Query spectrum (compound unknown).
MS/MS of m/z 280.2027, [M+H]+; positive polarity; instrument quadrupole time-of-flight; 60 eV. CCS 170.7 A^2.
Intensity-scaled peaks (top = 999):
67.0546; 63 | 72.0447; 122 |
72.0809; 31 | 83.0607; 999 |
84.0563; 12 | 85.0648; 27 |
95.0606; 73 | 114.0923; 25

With [M+H]+ as the ion type, we get M = 280.2027 - 1.0073 = 279.1954.
Even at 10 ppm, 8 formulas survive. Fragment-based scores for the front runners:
C8H25N9S +0.2 ppm, 93%
C15H25N3O2 +2.7 ppm, 100%
C8H22FN9O +8.2 ppm, 95%
Result: C15H25N3O2 explains the most MS/MS signal at +2.7 ppm, RDBE 5.
With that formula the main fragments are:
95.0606 C5H7N2+, loss of C10H19NO2
83.0607 C4H7N2+, loss of C11H19NO2
72.0809 C4H10N+, loss of C11H16N2O2
67.0546 C5H7+, loss of C10H19N3O2
Record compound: 3-(4-methyl-1H-pyrazol-1-yl)-N-(oxan-4-yl)-N-(propan-2-yl)propanamide [C15H25N3O2] Cc1cnn(CCC(=O)N(C(C)C)C2CCOCC2)c1
